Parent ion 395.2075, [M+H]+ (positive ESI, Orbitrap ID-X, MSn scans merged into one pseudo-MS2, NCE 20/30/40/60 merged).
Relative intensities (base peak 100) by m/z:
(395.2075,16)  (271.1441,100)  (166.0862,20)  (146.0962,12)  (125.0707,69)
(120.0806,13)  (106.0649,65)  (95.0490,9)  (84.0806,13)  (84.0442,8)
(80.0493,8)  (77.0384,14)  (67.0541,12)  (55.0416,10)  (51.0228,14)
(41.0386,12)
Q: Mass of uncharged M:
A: 394.2005
Q: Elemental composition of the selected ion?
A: C22H27N4O3+
Q: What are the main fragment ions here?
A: 271.1441 C16H19N2O2+; 166.0862 C9H12NO2+; 125.0707 C6H9N2O+; 106.0649 C7H8N+; 51.0228 C4H3+
Q: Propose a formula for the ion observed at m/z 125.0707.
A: C6H9N2O+
Q: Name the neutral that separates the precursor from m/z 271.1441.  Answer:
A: C6H8N2O
Q: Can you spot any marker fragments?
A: 84.0806 = tetrahydropyridinium (piperidine type); 77.0384 = phenyl
Q: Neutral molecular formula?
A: C22H26N4O3
Q: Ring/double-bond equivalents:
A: 12
Q: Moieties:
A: amide; lactam; benzene ring; piperidine; pyrimidine
Q: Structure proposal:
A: CCc1cnc(OC2CCN(C(=O)C3CC(=O)N(c4ccccc4)C3)CC2)nc1
